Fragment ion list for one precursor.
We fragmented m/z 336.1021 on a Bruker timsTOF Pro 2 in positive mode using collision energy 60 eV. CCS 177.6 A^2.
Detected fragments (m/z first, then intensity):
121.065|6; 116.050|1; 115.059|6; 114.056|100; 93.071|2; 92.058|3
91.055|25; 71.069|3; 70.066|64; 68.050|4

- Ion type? [M+H]+
- Monoisotopic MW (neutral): 335.0940
- What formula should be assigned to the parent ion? C15H18N3O4S+
- Interpreted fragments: 114.056 C5H8NO2+; 91.055 C7H7+; 70.066 C4H8N+
- Assign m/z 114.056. C5H8NO2+
- Product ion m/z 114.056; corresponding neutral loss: C10H10N2O2S
- Substructure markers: 91.055 = benzyl/tropylium
- Empirical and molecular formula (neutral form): C15H17N3O4S
- What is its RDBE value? 9
- Notes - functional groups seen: methoxy; carbamate; thioether; benzene ring
- Elucidated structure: COc1ccccc1Cc1nnc(SCCN2CCOC2=O)o1
